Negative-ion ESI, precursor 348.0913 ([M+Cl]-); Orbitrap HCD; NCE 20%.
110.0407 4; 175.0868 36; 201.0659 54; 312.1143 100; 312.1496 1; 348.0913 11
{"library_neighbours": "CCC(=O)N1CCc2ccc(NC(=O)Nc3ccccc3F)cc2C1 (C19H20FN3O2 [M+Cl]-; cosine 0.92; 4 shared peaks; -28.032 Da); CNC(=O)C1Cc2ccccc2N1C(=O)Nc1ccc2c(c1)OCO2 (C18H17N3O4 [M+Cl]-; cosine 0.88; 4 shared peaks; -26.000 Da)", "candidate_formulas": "C9H20FN5O4S (-0.3 ppm), C13H25Cl2NO3 (+2.4 ppm), C17H16FN3O2 (-2.4 ppm); 20 CHNOPSFCl formulas within 5 ppm", "formula": "C17H16FN3O2", "precursor_ion": "C17H16ClFN3O2-", "fragments": "312.1143 C17H15FN3O2-, 201.0659 C11H9N2O2-, 175.0868 C10H11N2O-, 110.0407 C6H5FN-", "smiles": "CCN1C(=O)Cc2cc(NC(=O)Nc3ccc(F)cc3)ccc21"}
